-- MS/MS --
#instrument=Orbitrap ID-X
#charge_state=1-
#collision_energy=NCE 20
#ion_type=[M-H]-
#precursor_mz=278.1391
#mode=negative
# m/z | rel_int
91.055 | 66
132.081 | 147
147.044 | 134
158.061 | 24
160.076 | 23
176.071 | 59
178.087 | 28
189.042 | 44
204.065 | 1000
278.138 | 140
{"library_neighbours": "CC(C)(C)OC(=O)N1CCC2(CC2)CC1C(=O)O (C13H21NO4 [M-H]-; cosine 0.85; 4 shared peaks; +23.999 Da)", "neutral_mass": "279.1471", "formula": "C15H21NO4", "precursor_ion": "C15H20NO4-", "fragments": "204.065 C11H10NO3-, 147.044 C9H7O2-, 132.081 C9H10N-", "rdbe": "6", "class": "Organic acids and derivatives > Carboxylic acids and derivatives", "smiles": "CN(C(=O)OC(C)(C)C)C(Cc1ccccc1)C(=O)O", "name": "Boc-N-Me-Phe-OH"}
